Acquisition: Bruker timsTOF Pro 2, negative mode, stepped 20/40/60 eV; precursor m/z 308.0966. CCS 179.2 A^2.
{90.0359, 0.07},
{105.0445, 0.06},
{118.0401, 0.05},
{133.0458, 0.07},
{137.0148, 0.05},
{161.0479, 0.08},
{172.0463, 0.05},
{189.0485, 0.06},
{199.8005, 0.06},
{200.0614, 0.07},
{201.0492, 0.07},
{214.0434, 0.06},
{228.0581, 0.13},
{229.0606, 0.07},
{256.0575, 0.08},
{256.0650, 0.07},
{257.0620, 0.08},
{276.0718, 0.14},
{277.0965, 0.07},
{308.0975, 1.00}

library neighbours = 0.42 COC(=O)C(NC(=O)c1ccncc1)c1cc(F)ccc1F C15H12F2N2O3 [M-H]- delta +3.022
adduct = [M-H]-
candidate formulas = C13H13F2N5O2 (+0.5 ppm), C10H17ClF5N3 (+2.5 ppm), C9H19ClF3N3O3 (-9.1 ppm), C12H23NO4S2 (-9.6 ppm); 43 CHNOPSFCl formulas within 10 ppm
formula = C13H13F2N5O2
fragments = 277.0965 C12H12FN5O2-, 276.0718 C12H8F2N5O-, 201.0492 C8H7F2N2O2-
rdbe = 9
name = 3,5-difluoro-2-[(3S,4S)-3-methoxy-4-(1H-1,2,3-triazol-4-yl)pyrrolidine-1-carbonyl]pyridine
smiles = COC1CN(C(=O)c2ncc(F)cc2F)CC1c1c[nH]nn1
